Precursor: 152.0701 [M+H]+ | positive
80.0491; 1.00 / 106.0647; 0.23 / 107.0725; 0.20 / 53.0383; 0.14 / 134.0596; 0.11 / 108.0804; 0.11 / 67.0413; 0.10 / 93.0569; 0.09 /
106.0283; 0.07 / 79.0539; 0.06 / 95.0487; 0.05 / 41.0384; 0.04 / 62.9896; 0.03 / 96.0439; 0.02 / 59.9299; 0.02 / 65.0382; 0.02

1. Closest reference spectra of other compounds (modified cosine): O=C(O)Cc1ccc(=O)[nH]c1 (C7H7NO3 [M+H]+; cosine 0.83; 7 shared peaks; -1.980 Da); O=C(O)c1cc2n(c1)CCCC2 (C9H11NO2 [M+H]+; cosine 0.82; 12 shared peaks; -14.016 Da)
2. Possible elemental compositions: C3H10ClN5 (+2.3 ppm), C8H9NO2 (-3.3 ppm)
3. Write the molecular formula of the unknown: C8H9NO2
4. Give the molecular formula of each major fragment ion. 134.0596 C8H8NO+; 108.0804 C7H10N+; 107.0725 C7H9N+; 106.0647 C7H8N+; 80.0491 C5H6N+
5. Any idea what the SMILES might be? O=C(O)c1cc2n(c1)CCC2
6. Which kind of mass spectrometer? Orbitrap ID-X
7. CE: NCE 60%
